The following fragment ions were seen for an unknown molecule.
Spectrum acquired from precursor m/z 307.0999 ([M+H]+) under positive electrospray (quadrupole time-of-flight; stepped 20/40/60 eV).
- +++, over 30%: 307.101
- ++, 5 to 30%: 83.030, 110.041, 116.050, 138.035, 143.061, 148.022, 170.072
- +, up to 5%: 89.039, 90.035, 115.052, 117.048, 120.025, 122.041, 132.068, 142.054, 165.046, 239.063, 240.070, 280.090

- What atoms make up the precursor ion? C17H12FN4O+
- What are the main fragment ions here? 148.022 C8H3FNO+
- Best-fit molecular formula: C17H11FN4O
- Groups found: benzene ring; pyrazole; pyrimidine; aryl fluoride
- Propose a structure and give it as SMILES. c1c(F)ccc2ncnc(Oc3ccc(-n4cccn4)cc3)c12
